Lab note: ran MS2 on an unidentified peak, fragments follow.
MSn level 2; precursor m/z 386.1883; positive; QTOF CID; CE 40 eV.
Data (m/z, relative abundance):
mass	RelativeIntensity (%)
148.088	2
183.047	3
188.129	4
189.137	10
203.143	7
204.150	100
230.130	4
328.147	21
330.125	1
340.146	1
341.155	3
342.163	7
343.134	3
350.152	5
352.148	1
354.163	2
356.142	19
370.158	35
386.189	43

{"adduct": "[M+H]+", "formula": "C21H24FN3O3", "smiles": "COc1ccc(F)c(C(=O)Nc2ccc3c(c2)nc(C(C)(C)C)n3C)c1OC"}
